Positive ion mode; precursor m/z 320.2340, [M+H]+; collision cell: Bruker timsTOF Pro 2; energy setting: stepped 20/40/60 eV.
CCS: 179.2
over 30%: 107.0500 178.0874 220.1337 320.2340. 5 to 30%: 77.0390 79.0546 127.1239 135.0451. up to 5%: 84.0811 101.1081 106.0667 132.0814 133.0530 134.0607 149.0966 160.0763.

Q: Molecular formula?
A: C18H29N3O2
Q: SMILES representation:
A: C(C)(C)Oc1ccccc1CC(=O)NCCN1CCN(C)CC1
Q: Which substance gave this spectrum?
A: N-[2-(4-methylpiperazin-1-yl)ethyl]-2-[2-(propan-2-yloxy)phenyl]acetamide
